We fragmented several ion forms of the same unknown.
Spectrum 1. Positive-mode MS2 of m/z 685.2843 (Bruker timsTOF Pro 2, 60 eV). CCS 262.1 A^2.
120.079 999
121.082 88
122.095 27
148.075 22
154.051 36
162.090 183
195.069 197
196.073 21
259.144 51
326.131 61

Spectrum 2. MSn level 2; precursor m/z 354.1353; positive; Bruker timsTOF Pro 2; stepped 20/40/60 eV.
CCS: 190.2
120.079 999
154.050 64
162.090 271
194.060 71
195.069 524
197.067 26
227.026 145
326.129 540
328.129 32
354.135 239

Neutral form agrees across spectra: 331.1475 from 685.2843 as [2M+Na]+, 331.1461 from 354.1353 as [M+Na]+.
1. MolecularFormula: C16H21N5OS
2. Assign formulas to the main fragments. from the [M+Na]+ precursor, 162.090 C8H13NNaO+, 120.079 C6H11NNa+
3. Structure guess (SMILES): Cc1cccc(-n2nnnc2SCC(=O)N2CCC(C)CC2)c1
4. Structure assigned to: 2-{[1-(3-methylphenyl)-1H-1,2,3,4-tetrazol-5-yl]sulfanyl}-1-(4-methylpiperidin-1-yl)ethan-1-one
